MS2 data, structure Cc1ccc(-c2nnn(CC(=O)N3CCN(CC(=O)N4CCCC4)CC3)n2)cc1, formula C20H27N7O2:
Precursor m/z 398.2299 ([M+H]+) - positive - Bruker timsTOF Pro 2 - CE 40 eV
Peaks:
MZ | rel. int. | Annotation
---: | ---: | ---:
84.0816 | 25 | C5H10N+
97.0766 | 97 | C5H9N2+
110.0841 | 24 | C6H10N2+
123.0923 | 100 | C7H11N2+
125.0716 | 98 | C6H9N2O+
127.0869 | 15 | C6H11N2O+
154.0984 | 94 | C7H12N3O+
222.1609 | 43 | C12H20N3O+
CCS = 202.1
